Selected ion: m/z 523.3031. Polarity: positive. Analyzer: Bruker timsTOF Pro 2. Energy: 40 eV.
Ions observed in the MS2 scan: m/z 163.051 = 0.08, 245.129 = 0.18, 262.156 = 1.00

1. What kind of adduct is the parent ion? [2M+H]+
2. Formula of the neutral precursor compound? C14H19N3O2
3. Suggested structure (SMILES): CC1CCCN(C(=O)c2cccc(NC(N)=O)c2)C1
